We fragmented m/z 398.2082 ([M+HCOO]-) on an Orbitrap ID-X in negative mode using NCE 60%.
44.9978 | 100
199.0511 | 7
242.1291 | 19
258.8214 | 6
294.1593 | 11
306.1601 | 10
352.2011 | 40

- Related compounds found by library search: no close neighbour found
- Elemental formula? C21H27N3O2
- Major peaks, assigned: 306.1601 C19H20N3O-; 242.1291 C14H16N3O-
- SMILES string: C(=O)(Nc1ccc2nc(N3CCOCC3)cc(C)c2c1)C1CCCCC1
